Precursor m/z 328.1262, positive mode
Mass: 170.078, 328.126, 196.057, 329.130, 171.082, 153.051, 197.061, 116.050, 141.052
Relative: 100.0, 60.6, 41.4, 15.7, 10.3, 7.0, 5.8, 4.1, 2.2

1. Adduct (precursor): [M+H]+
2. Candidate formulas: C13H27ClNO2PS (+0.2 ppm), C18H15F2N3O (+1.8 ppm), C16H20F2NO2P (-3.2 ppm); 52 CHNOPSFCl formulas within 10 ppm
3. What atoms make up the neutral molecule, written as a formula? C18H15F2N3O
4. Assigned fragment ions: 196.057 C10H8F2NO+; 170.078 C9H10F2N+; 153.051 C9H7F2+; 116.050 C8H6N+
5. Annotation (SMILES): N#Cc1cccc(CNC(=O)N2CCc3c(F)ccc(F)c3C2)c1
6. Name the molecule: N-[(3-cyanophenyl)methyl]-5,8-difluoro-1,2,3,4-tetrahydroisoquinoline-2-carboxamide
7. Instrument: Bruker timsTOF Pro 2
8. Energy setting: 20 eV
9. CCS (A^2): 180.8
